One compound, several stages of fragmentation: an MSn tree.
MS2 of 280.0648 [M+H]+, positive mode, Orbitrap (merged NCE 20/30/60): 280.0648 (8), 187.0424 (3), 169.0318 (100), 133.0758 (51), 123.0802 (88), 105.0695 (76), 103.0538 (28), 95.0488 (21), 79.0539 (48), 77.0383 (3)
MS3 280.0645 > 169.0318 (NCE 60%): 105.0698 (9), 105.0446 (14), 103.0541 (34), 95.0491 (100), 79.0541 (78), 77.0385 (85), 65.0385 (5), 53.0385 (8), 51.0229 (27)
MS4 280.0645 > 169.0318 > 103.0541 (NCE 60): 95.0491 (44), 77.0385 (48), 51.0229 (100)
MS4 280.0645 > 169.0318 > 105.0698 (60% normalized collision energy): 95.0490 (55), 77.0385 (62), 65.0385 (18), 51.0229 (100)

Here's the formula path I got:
C13H14NO4S+ -(C5H5NO2)-> C8H9O2S+ -(H2O2S)-> C8H7+
C13H14NO4S+ -(C5H5NO2)-> C8H9O2S+ -(O2S)-> C8H9+
Formula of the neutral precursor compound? C13H13NO4S. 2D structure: Cc1ccc(S(=O)(=O)NC(=O)c2ccco2)cc1C.
